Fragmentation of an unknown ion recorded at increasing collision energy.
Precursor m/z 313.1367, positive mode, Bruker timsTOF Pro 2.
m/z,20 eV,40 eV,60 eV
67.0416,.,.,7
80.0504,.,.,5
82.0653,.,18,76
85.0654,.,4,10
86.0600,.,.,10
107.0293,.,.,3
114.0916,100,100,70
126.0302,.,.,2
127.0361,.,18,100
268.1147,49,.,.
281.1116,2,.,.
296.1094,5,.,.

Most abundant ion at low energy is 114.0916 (C6H12NO+); at high energy it is 127.0361 (C7H5F2+).
Adduct	[M+H]+
Fragments	268.1147 C14H16F2NO2+, 127.0361 C7H5F2+, 114.0916 C6H12NO+, 86.0600 C4H8NO+, 85.0654 C5H9O+, 82.0653 C5H8N+
Formula	C15H18F2N2O3
Smiles	COCC1(C(N)=O)CCCN1C(=O)Cc1ccc(F)cc1F
